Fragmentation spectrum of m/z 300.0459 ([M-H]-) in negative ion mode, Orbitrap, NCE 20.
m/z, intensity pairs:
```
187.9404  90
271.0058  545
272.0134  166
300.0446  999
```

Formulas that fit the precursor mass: C14H9ClFN5 (+0.4 ppm), C13H16ClNO3S (-2.5 ppm), C14H11N3O3S (+3.5 ppm); 25 CHNOPSFCl formulas within 5 ppm
Which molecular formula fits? C13H16ClNO3S
SMILES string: c1(O)c(Cl)cc(C(=S)N2CCOCC2)cc1OCC
What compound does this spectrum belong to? 2-chloro-6-ethoxy-4-(4-morpholinylcarbothioyl)phenol
